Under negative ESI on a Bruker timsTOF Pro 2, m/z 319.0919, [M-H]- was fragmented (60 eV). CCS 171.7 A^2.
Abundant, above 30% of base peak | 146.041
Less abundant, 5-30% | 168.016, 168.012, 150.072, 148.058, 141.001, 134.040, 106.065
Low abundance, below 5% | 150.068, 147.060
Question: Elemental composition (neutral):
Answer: C16H17FN2O2S
Question: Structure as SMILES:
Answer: NS(=O)(=O)c1ccccc1CN1CCCc2cccc(F)c21
